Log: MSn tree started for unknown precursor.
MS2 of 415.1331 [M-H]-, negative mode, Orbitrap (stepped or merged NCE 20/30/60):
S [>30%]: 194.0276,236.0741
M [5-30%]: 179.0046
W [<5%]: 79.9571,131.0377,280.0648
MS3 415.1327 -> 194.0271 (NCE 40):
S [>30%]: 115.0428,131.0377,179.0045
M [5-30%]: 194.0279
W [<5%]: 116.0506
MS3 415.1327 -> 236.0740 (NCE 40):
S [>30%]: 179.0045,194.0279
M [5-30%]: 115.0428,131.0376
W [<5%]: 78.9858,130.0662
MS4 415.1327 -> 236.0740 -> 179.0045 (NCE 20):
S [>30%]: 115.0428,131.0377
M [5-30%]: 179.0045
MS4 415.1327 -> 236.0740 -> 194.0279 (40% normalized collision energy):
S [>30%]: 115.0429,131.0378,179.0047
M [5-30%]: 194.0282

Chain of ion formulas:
C21H23N2O5S- -(C12H15NO3)-> C9H8NO2S-
C21H23N2O5S- -(C9H9NO3)-> C12H14NO2S- -(C4H9)-> C8H5NO2S-
C21H23N2O5S- -(C9H9NO3)-> C12H14NO2S- -(C3H6)-> C9H8NO2S-
Formula: C21H24N2O5S
Smiles: O(C)c1cc(OC)ccc1NC(=O)CS(=O)(=O)c1cn(CCC)c2ccccc12
